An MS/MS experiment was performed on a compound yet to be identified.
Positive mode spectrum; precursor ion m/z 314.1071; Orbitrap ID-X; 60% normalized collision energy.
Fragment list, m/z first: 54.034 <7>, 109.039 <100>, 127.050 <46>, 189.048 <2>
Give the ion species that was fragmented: [M+H]+
MolecularFormula: C15H15N5OS
Tentative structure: Cc1csc(Nc2ccc(NC(=O)c3ccn(C)n3)cc2)n1
